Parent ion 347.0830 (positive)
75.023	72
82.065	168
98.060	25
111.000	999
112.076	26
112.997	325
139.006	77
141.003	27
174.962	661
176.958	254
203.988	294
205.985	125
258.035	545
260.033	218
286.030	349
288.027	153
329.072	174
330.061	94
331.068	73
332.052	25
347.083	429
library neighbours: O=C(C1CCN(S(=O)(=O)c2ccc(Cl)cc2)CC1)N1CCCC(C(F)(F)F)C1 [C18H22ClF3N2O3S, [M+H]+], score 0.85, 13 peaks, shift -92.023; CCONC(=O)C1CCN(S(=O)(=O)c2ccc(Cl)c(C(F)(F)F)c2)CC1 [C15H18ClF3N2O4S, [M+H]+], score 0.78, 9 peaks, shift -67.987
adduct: [M+H]+
neutral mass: 346.0754
candidate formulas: C14H19ClN2O4S (+0.9 ppm), C7H15F5N4O4S (+6.7 ppm), C14H19ClF4OS (-6.9 ppm), C9H17Cl2FN6O3 (+9.8 ppm); 112 CHNOPSFCl formulas within 10 ppm
formula: C14H19ClN2O4S
fragments: 286.030 C12H13ClNO3S+; 258.035 C11H13ClNO2S+; 203.988 C7H7ClNO2S+; 174.962 C6H4ClO2S+; 111.000 C6H4Cl+
groups: amide; alcohol; sulfonamide; benzene ring; piperidine; aryl chloride
smiles: O=C(NCCO)C1CCN(S(=O)(=O)c2ccc(Cl)cc2)CC1
instrument: Bruker timsTOF Pro 2
collision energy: 20/40/60 eV combined
ccs: 173.7
